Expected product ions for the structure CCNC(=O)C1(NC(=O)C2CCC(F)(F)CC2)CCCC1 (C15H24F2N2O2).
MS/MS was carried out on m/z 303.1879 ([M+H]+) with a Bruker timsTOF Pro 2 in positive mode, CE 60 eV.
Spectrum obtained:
strong (> 30 %) at m/z 79.0548,84.0816 [C5H10N+],99.0611 [C6H8F+].
medium (5–30 %) at m/z 77.0393,119.0675 [C6H9F2+].
weak (≤ 5 %) at m/z 67.0551 [C5H7+].
CCS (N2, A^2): 170.8
